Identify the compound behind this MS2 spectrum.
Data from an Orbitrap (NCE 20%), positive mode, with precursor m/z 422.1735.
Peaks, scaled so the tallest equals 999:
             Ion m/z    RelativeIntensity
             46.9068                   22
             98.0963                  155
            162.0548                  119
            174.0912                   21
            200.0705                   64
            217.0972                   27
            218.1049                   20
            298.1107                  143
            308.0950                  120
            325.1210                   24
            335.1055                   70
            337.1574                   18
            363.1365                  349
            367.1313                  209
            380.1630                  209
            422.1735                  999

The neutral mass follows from [M+H]+ as 422.1735 - 1.0073 = 421.1662 Da.
Accurate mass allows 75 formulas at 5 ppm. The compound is C20H27N3O5S (-2.2 ppm, 9 rings plus double bonds).
Working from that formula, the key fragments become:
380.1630 C18H26N3O4S+, loss of ketene (C2H2O)
363.1365 C18H23N2O4S+, loss of C2H5NO
335.1055 C16H19N2O4S+, loss of C4H9NO
200.0705 C12H10NO2+, loss of C8H18N2O3S
98.0963 C6H12N+, loss of C14H16N2O5S
Our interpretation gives N-(3-ETHYL-4-{4-METHOXY-3-[(4-METHYLPIPERIDIN-1-YL)SULFONYL]PHENYL}-1,2-OXAZOL-5-YL)ACETAMIDE (C20H27N3O5S): CCc1noc(NC(C)=O)c1-c1ccc(OC)c(S(=O)(=O)N2CCC(C)CC2)c1
